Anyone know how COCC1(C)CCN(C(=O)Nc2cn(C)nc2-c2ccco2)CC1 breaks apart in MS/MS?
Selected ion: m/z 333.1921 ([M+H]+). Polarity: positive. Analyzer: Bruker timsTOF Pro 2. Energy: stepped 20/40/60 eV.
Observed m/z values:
[83.0857, 61]
[84.0807, 41]
[88.0397, 41]
[93.0450, 38]
[95.0858, 50]
[96.0808, 34]
[110.0967, 38]
[112.1127, 608]
[121.0399, 55]
[135.0557, 31]
[138.0919, 33]
[144.1388, 632]
[162.0671, 64]
[170.1182, 999]
[190.0621, 167]
[333.1927, 879]
